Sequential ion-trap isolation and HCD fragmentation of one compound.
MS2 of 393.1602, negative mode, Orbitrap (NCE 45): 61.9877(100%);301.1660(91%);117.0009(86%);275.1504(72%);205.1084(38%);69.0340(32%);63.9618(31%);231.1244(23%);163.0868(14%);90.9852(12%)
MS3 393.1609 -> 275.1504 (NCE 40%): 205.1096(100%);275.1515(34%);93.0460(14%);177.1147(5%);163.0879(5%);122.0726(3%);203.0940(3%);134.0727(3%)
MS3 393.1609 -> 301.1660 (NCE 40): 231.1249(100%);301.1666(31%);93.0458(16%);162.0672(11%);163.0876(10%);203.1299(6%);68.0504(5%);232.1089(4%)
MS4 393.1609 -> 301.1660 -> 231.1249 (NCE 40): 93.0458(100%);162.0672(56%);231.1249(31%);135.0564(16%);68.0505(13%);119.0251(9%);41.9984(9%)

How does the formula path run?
C18H25N4O4S- -(C4H6O2S)-> C14H19N4O2-
C18H25N4O4S- -(C2H4O2S)-> C16H21N4O2- -(C4H6O)-> C12H15N4O-
adduct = [M-H]-
formula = C18H26N4O4S
smiles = CC(C)C(=O)Nc1cc(C(=O)N2CCN(C3CCS(=O)(=O)C3)CC2)ccn1
